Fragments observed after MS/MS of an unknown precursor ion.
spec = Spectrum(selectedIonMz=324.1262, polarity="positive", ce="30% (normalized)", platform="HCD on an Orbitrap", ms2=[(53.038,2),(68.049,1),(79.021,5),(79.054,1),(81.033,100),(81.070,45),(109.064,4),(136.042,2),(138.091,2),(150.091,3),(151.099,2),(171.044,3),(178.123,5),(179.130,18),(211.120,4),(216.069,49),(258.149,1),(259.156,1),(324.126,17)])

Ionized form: [M+H]+. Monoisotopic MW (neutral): 323.1191. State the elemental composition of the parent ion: C16H22NO4S+. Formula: C16H21NO4S. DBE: 7. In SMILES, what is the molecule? O=C(C1CC=CCC1)N1CCC(S(=O)(=O)Cc2ccco2)C1.
